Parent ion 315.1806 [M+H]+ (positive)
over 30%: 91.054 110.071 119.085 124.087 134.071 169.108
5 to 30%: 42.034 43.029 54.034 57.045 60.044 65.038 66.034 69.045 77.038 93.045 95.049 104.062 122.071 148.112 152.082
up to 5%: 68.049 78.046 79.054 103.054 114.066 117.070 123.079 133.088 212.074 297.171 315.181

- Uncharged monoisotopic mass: 314.1743
- Formulas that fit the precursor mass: C12H22F4N4O (+1.1 ppm), C17H22N4O2 (-3.0 ppm), C8H24FN8O2P (-3.4 ppm); 16 CHNOPSFCl formulas within 5 ppm
- Formula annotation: C17H22N4O2
- Putative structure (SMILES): Cc1nc(C2COCC2NC(=O)Cc2ccc(C)c(C)c2)n[nH]1
- Exam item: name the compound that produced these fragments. rac-2-(3,4-dimethylphenyl)-N-[(3R,4R)-4-(5-methyl-1H-1,2,4-triazol-3-yl)oxolan-3-yl]acetamide
- Instrument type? Orbitrap ID-X, MSn scans merged into one pseudo-MS2
- Which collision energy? stepped or merged NCE 20/30/40/60
